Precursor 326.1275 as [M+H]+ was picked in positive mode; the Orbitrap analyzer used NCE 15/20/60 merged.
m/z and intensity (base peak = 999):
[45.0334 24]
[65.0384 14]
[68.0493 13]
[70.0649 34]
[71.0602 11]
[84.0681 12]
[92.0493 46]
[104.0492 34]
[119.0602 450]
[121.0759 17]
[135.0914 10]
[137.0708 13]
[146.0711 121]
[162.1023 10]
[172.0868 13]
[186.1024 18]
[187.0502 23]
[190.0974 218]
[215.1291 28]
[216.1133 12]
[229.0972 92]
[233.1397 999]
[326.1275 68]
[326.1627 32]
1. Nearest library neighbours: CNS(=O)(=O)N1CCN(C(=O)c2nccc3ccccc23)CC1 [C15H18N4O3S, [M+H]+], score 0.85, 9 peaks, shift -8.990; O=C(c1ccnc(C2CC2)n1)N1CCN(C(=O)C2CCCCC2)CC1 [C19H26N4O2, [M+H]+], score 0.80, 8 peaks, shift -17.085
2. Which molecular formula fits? C13H19N5O3S
3. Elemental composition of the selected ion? C13H20N5O3S+
4. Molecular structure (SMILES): O=S(=O)(NC)N1CCN(C(=O)c2ccnc(C3CC3)n2)CC1
